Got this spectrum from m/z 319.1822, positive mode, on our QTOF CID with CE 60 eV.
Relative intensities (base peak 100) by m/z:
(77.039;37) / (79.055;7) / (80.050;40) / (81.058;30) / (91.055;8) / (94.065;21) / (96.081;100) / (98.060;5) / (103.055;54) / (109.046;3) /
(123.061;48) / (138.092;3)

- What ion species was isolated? [M+H]+
- Formula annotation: C18H23FN2O2
- What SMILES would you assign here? Cc1noc(C)c1C(C)(C)NC(=O)CC(C)c1ccc(F)cc1
